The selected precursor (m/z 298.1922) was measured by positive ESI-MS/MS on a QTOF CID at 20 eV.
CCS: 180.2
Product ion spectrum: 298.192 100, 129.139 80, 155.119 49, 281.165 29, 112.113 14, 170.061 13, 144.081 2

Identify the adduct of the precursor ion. [M+H]+. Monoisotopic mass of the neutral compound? 297.1841. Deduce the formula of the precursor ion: C18H24N3O+. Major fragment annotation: 281.165 C18H21N2O+; 155.119 C8H15N2O+; 129.139 C7H17N2+. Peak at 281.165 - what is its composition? C18H21N2O+. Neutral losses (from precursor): H3N (ammonia) to 281.165. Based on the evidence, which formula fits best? C18H23N3O. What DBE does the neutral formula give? 9. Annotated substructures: amide, primary amine, benzene ring, piperidine. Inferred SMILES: CC1CCN(C(=O)c2ccc(-c3ccccc3)[nH]2)C(CN)C1. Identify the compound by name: 1-[4-methyl-1-(5-phenyl-1H-pyrrole-2-carbonyl)piperidin-2-yl]methanamine.
